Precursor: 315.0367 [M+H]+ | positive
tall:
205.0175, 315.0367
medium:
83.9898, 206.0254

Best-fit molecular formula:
C14H10N4OS2
Structure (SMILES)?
c1ccc(SCc2nnc3sc(-c4ccco4)nn23)cc1
Instrument:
Orbitrap ID-X
Which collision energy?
20% (normalized)
